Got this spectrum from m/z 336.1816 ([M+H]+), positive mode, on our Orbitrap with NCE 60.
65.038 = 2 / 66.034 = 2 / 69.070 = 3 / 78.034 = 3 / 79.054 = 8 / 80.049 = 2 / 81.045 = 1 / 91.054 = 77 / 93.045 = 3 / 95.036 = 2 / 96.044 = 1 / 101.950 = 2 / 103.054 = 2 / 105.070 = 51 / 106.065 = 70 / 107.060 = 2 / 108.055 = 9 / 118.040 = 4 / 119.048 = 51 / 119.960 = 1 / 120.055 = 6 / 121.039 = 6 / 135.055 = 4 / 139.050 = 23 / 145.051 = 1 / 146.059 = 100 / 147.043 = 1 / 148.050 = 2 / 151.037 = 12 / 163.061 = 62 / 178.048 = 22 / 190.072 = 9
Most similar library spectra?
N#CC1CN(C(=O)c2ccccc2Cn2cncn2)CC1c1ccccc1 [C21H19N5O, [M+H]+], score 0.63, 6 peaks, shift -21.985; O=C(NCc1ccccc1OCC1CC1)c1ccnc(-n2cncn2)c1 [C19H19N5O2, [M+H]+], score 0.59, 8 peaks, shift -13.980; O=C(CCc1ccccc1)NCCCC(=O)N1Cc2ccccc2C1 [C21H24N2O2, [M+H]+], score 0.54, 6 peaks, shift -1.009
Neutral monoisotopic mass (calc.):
335.1746
Based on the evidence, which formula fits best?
C19H21N5O
Product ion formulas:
146.059 C7H6N4+, 106.065 C7H8N+, 91.054 C7H7+
Molecular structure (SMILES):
CC(C)(C)C(NC(=O)c1ccnc(-n2cncn2)c1)c1ccccc1
